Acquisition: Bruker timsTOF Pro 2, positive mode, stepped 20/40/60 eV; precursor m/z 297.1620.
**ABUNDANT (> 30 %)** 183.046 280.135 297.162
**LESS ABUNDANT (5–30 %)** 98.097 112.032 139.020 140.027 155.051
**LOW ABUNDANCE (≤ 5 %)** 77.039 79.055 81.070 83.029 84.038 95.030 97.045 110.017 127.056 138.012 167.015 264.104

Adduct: [M+H]+
Precursor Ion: C15H22FN2O3+
Formula: C15H21FN2O3
Groups: amide; methoxy; primary amine; benzene ring; piperidine; aryl fluoride
Smiles: COc1cc(F)c(C(=O)N2CCCCC2CN)cc1OC
